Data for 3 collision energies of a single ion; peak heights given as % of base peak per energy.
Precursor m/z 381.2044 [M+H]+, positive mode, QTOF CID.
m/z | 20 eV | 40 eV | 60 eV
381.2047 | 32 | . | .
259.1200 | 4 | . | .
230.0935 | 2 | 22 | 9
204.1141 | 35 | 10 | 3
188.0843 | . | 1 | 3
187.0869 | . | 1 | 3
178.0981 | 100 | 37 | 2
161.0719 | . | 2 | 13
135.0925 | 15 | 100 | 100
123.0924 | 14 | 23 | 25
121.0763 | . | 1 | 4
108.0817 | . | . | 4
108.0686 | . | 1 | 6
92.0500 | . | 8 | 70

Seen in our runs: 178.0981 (C9H12N3O+) tops the low-energy scan, 135.0925 (C8H11N2+) tops the high-energy scan.
FORMULA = C20H24N6O2
NAME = 4-(1,3-benzoxazol-2-yl)-N-{[2-(dimethylamino)pyridin-3-yl]methyl}piperazine-1-carboxamide
SMILES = CN(C)c1ncccc1CNC(=O)N1CCN(c2nc3ccccc3o2)CC1
